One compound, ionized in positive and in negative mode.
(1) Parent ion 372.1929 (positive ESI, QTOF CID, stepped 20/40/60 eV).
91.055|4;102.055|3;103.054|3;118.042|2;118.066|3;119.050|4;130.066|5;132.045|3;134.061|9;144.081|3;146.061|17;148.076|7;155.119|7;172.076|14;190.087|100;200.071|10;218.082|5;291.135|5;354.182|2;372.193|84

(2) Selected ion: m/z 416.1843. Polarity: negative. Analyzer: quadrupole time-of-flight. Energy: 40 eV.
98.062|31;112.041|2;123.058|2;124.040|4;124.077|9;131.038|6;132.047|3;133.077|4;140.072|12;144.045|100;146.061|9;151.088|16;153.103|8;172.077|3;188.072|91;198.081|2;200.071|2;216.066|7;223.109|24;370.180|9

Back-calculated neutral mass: 371.1856 from 372.1929 as [M+H]+, 371.1861 from 416.1843 as [M+HCOO]-.
What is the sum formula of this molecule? C20H25N3O4. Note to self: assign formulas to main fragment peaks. from the [M+H]+ precursor, 200.071 C12H10NO2+; 190.087 C11H12NO2+; 172.076 C11H10NO+; 146.061 C9H8NO+; 134.061 C8H8NO+. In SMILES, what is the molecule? CC(O)(CN1Cc2ccccc2C1=O)C(=O)N1CC(NC(=O)C2CCC2)C1. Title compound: N-{1-[2-hydroxy-2-methyl-3-(1-oxo-2,3-dihydro-1H-isoindol-2-yl)propanoyl]azetidin-3-yl}cyclobutanecarboxamide.
